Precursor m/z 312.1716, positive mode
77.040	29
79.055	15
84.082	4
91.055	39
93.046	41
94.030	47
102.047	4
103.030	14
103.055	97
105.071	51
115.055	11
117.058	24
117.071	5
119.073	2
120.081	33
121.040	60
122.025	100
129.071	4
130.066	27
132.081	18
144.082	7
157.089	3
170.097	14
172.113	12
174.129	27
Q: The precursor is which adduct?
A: [M+H]+
Q: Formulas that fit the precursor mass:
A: C18H21N3O2 (+3.0 ppm), C8H19F2N9O2 (+4.3 ppm), C13H22ClN7 (+5.8 ppm), C14H27ClFNO3 (-6.5 ppm), C13H19F2N7 (-8.6 ppm); 26 CHNOPSFCl formulas within 10 ppm
Q: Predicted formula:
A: C18H21N3O2
Q: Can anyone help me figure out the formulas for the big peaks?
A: 122.025 C6H4NO2+, 121.040 C6H5N2O+, 103.055 C8H7+
Q: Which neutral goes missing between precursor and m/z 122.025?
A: C12H18N2
Q: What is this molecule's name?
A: 2-hydroxy-N-[1-phenyl-2-(pyrrolidin-1-yl)ethyl]pyridine-3-carboxamide
Q: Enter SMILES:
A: O=C(NC(CN1CCCC1)c1ccccc1)c1cccnc1O
Q: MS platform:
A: Bruker timsTOF Pro 2
Q: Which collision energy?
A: 60 eV
Q: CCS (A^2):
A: 176.2
